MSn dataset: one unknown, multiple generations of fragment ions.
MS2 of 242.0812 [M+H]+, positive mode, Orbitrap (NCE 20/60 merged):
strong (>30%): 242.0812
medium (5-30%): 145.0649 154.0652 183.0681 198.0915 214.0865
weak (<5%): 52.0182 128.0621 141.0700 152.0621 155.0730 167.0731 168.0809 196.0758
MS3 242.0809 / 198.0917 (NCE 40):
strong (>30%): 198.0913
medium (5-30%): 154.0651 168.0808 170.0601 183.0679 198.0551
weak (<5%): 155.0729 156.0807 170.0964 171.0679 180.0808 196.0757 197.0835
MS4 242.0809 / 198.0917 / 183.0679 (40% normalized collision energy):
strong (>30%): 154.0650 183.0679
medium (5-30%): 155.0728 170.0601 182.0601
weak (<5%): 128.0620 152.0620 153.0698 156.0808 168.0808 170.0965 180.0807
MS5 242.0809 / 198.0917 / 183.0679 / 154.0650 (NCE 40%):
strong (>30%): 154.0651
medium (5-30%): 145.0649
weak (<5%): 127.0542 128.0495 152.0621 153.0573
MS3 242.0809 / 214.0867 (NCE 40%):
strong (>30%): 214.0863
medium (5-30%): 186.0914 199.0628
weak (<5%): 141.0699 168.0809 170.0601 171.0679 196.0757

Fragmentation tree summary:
C14H12NO3+, minus CO2 gives C13H12NO+, minus CH3 gives C12H9NO+, minus CHO gives C11H8N+
C14H12NO3+, minus CO gives C13H12NO2+
formula	C14H11NO3
smiles	O=C(O)c1cncc(-c2ccc3c(c2)CCO3)c1
name	5-(2,3-dihydro-1-benzofuran-5-yl)pyridine-3-carboxylic acid
